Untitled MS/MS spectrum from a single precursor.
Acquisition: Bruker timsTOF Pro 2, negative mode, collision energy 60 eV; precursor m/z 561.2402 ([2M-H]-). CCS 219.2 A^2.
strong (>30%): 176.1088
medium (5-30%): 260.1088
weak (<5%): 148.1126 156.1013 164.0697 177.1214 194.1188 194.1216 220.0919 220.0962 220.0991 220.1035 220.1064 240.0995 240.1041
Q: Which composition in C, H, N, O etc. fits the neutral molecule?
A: C12H18F3NO3
Q: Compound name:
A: 3-[1-(3,3,3-trifluoro-2-methylpropanoyl)piperidin-3-yl]propanoic acid
Q: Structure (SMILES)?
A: CC(C(=O)N1CCCC(CCC(=O)O)C1)C(F)(F)F
